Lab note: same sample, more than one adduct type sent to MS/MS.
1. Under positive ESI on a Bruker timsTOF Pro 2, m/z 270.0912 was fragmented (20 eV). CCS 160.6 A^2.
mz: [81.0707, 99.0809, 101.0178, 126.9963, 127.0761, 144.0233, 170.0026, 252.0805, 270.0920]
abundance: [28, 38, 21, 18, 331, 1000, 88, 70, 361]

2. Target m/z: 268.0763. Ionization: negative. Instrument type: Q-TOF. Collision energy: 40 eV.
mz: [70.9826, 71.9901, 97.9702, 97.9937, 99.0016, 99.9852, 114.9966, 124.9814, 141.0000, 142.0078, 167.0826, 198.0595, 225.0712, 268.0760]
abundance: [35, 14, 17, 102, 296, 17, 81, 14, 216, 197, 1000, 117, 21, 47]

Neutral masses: 269.0839 from 270.0912 as [M+H]+, 269.0836 from 268.0763 as [M-H]-.
Which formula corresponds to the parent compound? C11H15N3O3S
Main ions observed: from the [M-H]- precursor, 142.0078 C4H4N3OS-; 99.0016 C3H3N2S-
In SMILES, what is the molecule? CC1CC(C(=O)Nc2ncc(C(N)=O)s2)CCO1
